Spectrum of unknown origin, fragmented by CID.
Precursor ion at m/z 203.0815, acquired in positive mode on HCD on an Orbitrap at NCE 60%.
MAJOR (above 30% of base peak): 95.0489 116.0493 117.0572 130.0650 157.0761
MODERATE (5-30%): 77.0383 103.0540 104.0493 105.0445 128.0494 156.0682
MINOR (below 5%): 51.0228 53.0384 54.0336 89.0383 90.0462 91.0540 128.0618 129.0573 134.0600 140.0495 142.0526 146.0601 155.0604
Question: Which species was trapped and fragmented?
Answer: [M+H]+
Question: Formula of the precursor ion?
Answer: C11H11N2O2+
Question: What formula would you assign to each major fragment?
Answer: 157.0761 C10H9N2+, 156.0682 C10H8N2+, 155.0604 C10H7N2+, 128.0494 C9H6N+, 77.0383 C6H5+
Question: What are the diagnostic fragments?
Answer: 77.0383 = phenyl
Question: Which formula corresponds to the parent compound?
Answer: C11H10N2O2
Question: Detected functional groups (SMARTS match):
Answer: carboxylic acid; benzene ring; pyrazole
Question: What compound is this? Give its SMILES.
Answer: O=C(O)Cc1ccn(-c2ccccc2)n1
